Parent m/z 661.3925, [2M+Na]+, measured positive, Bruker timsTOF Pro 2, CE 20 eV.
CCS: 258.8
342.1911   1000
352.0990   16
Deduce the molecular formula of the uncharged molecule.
C16H25N5O2
